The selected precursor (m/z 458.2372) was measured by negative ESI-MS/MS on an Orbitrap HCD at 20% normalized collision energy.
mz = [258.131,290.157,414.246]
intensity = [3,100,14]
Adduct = [M-H]-
Neutral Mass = 459.2443
Candidate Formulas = C26H37NO4S (+0.3 ppm), C21H44Cl2NO3P (+1.9 ppm), C27H38FNS2 (+3.3 ppm), C30H29N5 (+4.7 ppm); 51 CHNOPSFCl formulas within 5 ppm
Formula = C26H37NO4S
Fragments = 414.246 C25H36NO2S-; 290.157 C17H24NOS-
Neutral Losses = CO2 (carbon dioxide) to 414.246
Smiles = O(C)C1CCC(N(C(=O)C2CCC(C)CC2)c2cc(C3=CCCCC3)sc2C(=O)O)CC1
